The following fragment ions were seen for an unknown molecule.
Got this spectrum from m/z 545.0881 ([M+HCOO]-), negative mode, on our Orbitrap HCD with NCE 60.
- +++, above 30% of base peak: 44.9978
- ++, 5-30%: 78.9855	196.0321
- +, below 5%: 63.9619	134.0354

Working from [M+HCOO]-: M = 545.0881 - 44.9982 = 500.0899 Da.
Got 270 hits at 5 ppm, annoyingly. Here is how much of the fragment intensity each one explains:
C17H26Cl2N4O7S -0.1 ppm, 100%
C21H20ClF3N4O3S +0.4 ppm, 100%
C16H20N8O7S2 +0.5 ppm, 100%
C27H21ClN4S2 +0.6 ppm, 100%
C24H16N6O5S -0.8 ppm, 100%
In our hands C21H20ClF3N4O3S and C16H20N8O7S2 covered the product ions equally; we went with C21H20ClF3N4O3S (+0.4 ppm, RDBE 12).
Subformula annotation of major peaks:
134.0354 C6H4N3O-, loss of C16H17ClF3NO4S
78.9855 CH3O2S-, loss of C21H18ClF3N4O3
63.9619 O2S-, loss of C22H21ClF3N4O3
Confirmed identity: Rilematovir, C21H20ClF3N4O3S, CS(=O)(=O)CCCn1c(Cn2c(=O)n(CC(F)(F)F)c3ccncc32)cc2cc(Cl)ccc21
